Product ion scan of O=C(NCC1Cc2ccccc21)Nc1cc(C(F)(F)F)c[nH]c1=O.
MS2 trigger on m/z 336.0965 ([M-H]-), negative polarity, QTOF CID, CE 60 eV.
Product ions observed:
> 30 %: [157.022 [C6H3F2N2O-] 183.002 [C7HF2N2O2-] 203.008 [C7H2F3N2O2-]]
5–30 %: [89.998 [C5NO-] 107.005 135.001 137.016 [C6H2FN2O-] 177.030 [C6H4F3N2O-]]
≤ 5 %: [89.014 [C5HN2-] 117.009 [C6HN2O-] 127.011 [C5HF2N2-] 155.006 [C6HF2N2O-]]
Collision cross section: 175.6
